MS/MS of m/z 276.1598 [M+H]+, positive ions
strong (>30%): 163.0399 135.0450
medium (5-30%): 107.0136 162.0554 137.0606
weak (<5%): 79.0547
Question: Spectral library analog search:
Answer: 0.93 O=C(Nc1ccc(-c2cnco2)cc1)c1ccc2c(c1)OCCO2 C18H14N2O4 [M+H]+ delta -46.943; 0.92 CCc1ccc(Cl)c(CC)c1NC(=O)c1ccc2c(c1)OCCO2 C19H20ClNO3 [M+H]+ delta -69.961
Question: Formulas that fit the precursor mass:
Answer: C16H21NO3 (+1.4 ppm), C13H22FNO4 (-2.8 ppm), C9H18FN7O2 (+7.0 ppm); 9 CHNOPSFCl formulas within 10 ppm
Question: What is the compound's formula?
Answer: C16H21NO3
Question: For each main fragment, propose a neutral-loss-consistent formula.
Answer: 163.0399 C9H7O3+; 162.0554 C9H8NO2+; 137.0606 C8H9O2+; 135.0450 C8H7O2+; 107.0136 C6H3O2+
Question: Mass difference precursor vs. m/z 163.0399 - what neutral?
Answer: C7H15N
Question: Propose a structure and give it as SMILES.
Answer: CCCN(CC1CC1)C(=O)c1ccc2c(c1)OCCO2
Question: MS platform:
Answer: Bruker timsTOF Pro 2
Question: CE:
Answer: 40 eV
Question: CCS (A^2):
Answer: 164.7
